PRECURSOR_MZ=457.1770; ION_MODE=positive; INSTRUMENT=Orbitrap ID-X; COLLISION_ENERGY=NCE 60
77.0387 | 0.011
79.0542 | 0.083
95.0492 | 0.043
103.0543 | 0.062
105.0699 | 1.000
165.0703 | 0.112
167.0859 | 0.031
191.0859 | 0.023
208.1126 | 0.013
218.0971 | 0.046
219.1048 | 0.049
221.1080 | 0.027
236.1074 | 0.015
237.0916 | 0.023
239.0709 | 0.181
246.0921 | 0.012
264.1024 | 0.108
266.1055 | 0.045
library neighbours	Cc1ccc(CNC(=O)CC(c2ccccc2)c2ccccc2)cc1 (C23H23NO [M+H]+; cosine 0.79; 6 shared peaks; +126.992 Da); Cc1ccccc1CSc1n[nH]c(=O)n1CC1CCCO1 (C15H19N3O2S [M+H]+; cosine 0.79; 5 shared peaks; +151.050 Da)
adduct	[M+H]+
neutral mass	456.1685
candidate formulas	C20H30ClN4O4P (+0.9 ppm), C19H26ClFN6O4 (+2.0 ppm), C27H24N2O5 (+2.6 ppm), C25H26F2N2O2S (+3.1 ppm); 130 CHNOPSFCl formulas within 5 ppm
formula	C27H24N2O5
fragments	264.1024 C17H14NO2+, 165.0703 C13H9+, 105.0699 C8H9+
smiles	Cc1noc(-c2ccc(-c3ccc(CC(=O)O)cc3)cc2)c1NC(=O)OC(C)c1ccccc1
